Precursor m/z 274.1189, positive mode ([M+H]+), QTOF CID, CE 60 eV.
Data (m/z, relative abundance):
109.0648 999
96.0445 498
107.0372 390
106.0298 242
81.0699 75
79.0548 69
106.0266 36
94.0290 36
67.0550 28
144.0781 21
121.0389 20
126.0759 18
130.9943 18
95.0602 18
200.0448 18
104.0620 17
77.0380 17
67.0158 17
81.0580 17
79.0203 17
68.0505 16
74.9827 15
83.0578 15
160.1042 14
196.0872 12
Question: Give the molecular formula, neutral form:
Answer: C14H15N3O3
Question: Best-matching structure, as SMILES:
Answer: c1c(C)oc(C)c1CNc1nnc(-c2ccoc2C)o1
